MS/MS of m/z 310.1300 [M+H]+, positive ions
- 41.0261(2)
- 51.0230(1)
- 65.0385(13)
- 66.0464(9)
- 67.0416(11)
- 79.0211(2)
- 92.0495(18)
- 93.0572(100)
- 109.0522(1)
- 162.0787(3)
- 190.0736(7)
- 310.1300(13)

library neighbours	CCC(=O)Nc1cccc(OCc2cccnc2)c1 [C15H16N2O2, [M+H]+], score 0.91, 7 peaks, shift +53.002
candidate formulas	C16H15N5O2 (+0.5 ppm), C9H20F4N3O2P (-0.7 ppm), C10H21Cl2N7 (-2.7 ppm), C13H16FN5O3 (-3.2 ppm); 16 CHNOPSFCl formulas within 5 ppm
formula	C16H15N5O2
fragments	93.0572 C6H7N+; 92.0495 C6H6N+; 66.0464 C5H6+; 65.0385 C5H5+
groups	amide, benzene ring, pyridine
smiles	Cn1nncc1C(=O)Nc1ccc(OCc2ccncc2)cc1
instrument	Orbitrap ID-X, MSn scans merged into one pseudo-MS2
collision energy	stepped or merged NCE 20/30/40/60
